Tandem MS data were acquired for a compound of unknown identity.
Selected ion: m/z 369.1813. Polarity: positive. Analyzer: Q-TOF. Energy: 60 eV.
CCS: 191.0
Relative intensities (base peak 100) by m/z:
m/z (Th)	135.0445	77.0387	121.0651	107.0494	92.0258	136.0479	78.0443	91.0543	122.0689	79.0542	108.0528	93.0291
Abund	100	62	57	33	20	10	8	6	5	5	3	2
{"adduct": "[M+H]+", "precursor_ion": "C21H25N2O4+", "diagnostic_ions": "135.0445 = methylenedioxybenzyl or methoxybenzoyl; 121.0651 = methoxybenzyl; 107.0494 = hydroxybenzyl; 91.0543 = benzyl/tropylium", "formula": "C21H24N2O4", "rdbe": "11", "smiles": "COc1ccc(CC(=O)N2CCN(C(=O)c3ccc(OC)cc3)CC2)cc1", "name": "1-[4-(4-methoxybenzoyl)piperazin-1-yl]-2-(4-methoxyphenyl)ethan-1-one"}
